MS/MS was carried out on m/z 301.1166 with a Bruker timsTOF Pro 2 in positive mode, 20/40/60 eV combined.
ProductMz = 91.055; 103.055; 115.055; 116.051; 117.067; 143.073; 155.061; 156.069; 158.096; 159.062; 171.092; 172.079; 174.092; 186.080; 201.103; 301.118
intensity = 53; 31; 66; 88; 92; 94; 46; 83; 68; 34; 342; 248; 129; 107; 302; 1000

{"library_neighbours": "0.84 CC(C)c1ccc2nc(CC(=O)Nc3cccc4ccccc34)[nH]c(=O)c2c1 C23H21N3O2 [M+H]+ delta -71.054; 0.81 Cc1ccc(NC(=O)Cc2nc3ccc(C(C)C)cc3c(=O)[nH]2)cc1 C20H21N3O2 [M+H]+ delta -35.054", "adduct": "[M+H]+", "formula": "C14H15F3N2O2", "precursor_ion": "C14H16F3N2O2+", "fragments": "91.055 C7H7+", "smiles": "CC(C)c1ccc2nc(COCC(F)(F)F)[nH]c(=O)c2c1"}
